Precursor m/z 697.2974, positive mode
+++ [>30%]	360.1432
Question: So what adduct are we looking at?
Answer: [2M+Na]+
Question: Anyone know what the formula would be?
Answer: C18H19N5O2
Question: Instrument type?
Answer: Bruker timsTOF Pro 2
Question: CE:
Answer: 20 eV
Question: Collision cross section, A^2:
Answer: 245.3
